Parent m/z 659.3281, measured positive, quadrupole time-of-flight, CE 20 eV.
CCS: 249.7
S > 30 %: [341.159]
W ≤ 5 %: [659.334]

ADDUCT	[2M+Na]+
FORMULA	C16H22N4O3
